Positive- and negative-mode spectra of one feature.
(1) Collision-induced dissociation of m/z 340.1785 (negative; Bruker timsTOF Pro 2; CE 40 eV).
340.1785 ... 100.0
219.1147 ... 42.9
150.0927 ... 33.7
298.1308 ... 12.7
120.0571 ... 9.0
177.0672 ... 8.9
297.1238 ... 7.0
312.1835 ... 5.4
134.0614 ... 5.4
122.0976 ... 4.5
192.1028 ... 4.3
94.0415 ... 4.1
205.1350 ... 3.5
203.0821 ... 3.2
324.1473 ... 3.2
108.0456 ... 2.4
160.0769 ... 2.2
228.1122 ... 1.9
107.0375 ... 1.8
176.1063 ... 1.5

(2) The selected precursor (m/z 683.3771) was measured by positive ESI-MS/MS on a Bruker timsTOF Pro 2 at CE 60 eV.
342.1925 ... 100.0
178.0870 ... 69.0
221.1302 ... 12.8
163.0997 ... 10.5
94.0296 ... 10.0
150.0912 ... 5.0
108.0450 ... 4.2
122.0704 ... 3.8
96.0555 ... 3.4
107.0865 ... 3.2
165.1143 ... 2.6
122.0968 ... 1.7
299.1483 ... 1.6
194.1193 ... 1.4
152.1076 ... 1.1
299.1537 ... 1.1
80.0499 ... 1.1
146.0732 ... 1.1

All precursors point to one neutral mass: 341.1858 from 340.1785 as [M-H]-; 341.1849 from 683.3771 as [2M+H]+.
formula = C18H23N5O2
fragments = from the [M-H]- precursor, 298.1308 C15H16N5O2-, 219.1147 C12H15N2O2-, 177.0672 C9H9N2O2-, 150.0927 C9H12NO-, 120.0571 C6H6N3-
smiles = CC(C)Cc1cc(C(=O)N2CCN(c3ncccn3)CC2)cc(O)n1
